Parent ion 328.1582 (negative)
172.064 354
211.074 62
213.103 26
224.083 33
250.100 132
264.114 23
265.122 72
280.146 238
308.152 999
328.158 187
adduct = [M-H]-
candidate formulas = C17H20FN5O (+0.9 ppm), C10H28N5O3PS (+1.3 ppm), C13H28FNO5S (-5.3 ppm), C12H29ClN3O3P (+6.0 ppm), C18H29Cl2N (-6.8 ppm); 35 CHNOPSFCl formulas within 10 ppm
formula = C17H20FN5O
fragments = 308.152 C17H18N5O-
groups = amide; benzene ring; aryl fluoride
smiles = CC(CC(=O)Nc1cc(-n2nnnc2C2CC2)ccc1F)C1CC1
instrument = Bruker timsTOF Pro 2
collision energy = 20 eV
ccs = 181.8
